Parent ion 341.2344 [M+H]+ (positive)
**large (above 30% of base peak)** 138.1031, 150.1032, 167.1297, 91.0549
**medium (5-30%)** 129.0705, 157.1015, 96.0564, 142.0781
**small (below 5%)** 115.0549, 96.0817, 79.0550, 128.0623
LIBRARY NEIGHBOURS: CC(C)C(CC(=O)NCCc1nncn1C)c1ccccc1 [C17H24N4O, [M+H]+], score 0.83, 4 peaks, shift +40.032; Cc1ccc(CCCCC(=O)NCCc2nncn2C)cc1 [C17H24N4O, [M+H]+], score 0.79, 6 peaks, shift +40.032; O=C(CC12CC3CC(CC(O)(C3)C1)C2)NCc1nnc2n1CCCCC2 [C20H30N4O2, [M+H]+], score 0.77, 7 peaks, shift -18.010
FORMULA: C20H28N4O
FRAGMENTS: 167.1297 C8H15N4+, 157.1015 C12H13+, 150.1032 C8H12N3+, 142.0781 C11H10+, 138.1031 C7H12N3+, 129.0705 C10H9+, 96.0564 C4H6N3+, 91.0549 C7H7+
DIAGNOSTIC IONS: 91.0549 = benzyl/tropylium
GROUPS: alcohol, secondary amine, benzene ring
NAME: (1-{phenyl[({5H,6H,7H,8H,9H-[1,2,4]triazolo[4,3-a]azepin-3-yl}methyl)amino]methyl}cyclobutyl)methanol
SMILES: OCC1(C(NCc2nnc3n2CCCCC3)c2ccccc2)CCC1
INSTRUMENT: Bruker timsTOF Pro 2
COLLISION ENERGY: 40 eV
CCS: 185.4
